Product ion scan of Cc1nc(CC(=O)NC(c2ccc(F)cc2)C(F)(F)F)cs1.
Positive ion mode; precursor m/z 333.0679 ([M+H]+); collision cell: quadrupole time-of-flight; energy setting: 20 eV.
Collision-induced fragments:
mz = [112.022, 140.017, 177.033, 333.069];
intensity = [100, 28, 9, 100];
